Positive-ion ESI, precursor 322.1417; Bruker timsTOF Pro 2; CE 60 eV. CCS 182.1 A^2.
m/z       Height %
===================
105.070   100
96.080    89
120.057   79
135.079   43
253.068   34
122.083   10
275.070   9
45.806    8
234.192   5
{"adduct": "[M+Na]+", "neutral_mass": "299.1521", "precursor_ion": "C18H21NNaO3+", "formula": "C18H21NO3", "rdbe": "9", "smiles": "COc1ccc(C(C)N(C)C(=O)c2occ3c2CCC3)cc1"}
